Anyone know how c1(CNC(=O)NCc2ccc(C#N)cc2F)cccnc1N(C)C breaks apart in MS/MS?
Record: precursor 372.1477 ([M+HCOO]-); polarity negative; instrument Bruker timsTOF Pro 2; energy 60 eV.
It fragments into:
> 30 %: 100.0192; 120.0248 | 5–30 %: 74.0033; 118.0295; 141.0455; 143.0252; 170.0354; 175.0986
CCS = 193.1
